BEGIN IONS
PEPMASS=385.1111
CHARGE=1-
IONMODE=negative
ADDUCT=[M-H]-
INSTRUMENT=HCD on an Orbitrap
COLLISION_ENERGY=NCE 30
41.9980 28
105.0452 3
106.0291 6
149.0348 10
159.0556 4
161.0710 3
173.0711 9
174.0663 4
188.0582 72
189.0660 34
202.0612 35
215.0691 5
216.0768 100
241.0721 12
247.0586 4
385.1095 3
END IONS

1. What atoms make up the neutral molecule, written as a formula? C19H16F2N4O3
2. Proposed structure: O=C(Cn1cc(-c2nc(C3CC3)no2)ccc1=O)NCc1ccc(F)cc1F
